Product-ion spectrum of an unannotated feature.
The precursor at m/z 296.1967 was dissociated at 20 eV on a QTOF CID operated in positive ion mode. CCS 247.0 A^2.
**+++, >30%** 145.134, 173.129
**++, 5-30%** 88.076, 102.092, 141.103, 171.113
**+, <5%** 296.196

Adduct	[M+H]+
Formula	C15H25N3O3
Smiles	C#CC(NC(=O)N1CCCN(CCOC)C(=O)C1)C(C)C
